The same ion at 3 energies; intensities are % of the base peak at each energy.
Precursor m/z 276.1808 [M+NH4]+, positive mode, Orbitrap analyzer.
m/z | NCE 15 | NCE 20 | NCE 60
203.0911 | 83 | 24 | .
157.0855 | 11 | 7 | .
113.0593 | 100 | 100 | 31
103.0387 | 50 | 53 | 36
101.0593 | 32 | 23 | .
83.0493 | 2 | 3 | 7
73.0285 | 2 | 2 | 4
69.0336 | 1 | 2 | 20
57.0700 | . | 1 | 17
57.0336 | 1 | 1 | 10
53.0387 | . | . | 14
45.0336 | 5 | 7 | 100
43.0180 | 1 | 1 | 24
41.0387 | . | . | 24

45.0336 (C2H5O+) becomes the base peak at high energy, while 113.0593 (C6H9O2+) holds that role at low energy.
Q: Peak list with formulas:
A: 203.0911 C9H15O5+, 157.0855 C8H13O3+, 113.0593 C6H9O2+, 103.0387 C4H7O3+, 101.0593 C5H9O2+, 69.0336 C4H5O+, 57.0700 C4H9+, 53.0387 C4H5+
Q: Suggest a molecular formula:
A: C13H22O5
Q: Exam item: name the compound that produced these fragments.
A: PROPARGYL-PEG2-CH2CO2TBU
Q: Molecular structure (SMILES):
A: C#CCOCCOCCOCC(=O)OC(C)(C)C
